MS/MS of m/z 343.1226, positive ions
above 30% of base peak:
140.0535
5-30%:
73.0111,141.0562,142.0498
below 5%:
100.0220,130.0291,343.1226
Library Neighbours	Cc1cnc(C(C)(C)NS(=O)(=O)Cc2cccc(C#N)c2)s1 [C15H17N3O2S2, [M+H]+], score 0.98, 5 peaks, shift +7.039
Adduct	[M+H]+
Formula	C17H18N4O2S
Fragments	140.0535 C7H10NS+; 100.0220 C4H6NS+
Smiles	Cc1cnc(C(C)(C)NC(=O)CNC(=O)c2ccc(C#N)cc2)s1
Instrument	Bruker timsTOF Pro 2
Collision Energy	stepped 20/40/60 eV
Ccs	185.2
